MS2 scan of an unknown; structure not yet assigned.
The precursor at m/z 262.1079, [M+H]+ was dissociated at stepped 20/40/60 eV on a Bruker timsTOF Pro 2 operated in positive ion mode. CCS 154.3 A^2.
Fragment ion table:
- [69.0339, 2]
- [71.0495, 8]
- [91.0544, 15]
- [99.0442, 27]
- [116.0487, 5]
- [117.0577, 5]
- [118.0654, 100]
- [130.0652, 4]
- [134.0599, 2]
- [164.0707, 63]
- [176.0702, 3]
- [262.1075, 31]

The [M+H]+ assignment implies a neutral mass of 262.1079 - 1.0073 = 261.1006 Da.
Even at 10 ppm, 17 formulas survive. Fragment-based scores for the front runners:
C14H15NO4 +2.0 ppm, 100%
C8H16N5O3P +5.9 ppm, 98%
C12H12FN5O -7.5 ppm, 100%
C7H12FN7O3 +7.9 ppm, 100%
C5H14F3N7S +8.7 ppm, 84%
Fragment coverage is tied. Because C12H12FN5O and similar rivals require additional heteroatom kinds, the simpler C14H15NO4 is chosen (+2.0 ppm; RDBE 8).
Which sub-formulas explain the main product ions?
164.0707 C9H10NO2+, loss of C5H6O2
118.0654 C8H8N+, loss of C6H8O4
99.0442 C5H7O2+, loss of C9H9NO2
91.0544 C7H7+, loss of C7H9NO4; benzyl/tropylium
71.0495 C4H7O+, loss of C10H9NO3
Cleavage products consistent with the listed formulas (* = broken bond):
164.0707 *N1CC(C(=O)O)c2ccccc21
118.0654 *C1CN(*)c2ccccc21
99.0442 *C(=O)C1CCOC1
71.0495 *C1CCOC1
We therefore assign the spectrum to O=C(O)C1CN(C(=O)C2CCOC2)c2ccccc21, a compound of formula C14H15NO4.
